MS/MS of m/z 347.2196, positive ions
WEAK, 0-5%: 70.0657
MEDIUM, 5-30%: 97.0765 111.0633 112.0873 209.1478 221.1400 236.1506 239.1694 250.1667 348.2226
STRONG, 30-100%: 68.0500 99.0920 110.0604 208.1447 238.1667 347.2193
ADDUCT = [M+H]+
FORMULA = C17H26N6O2
SMILES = Cc1cc(NC(=O)CN2CCN(Cc3c(C)noc3C)CC2)n(C)n1
INSTRUMENT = Bruker timsTOF Pro 2
COLLISION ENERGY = stepped 20/40/60 eV
CCS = 194.6
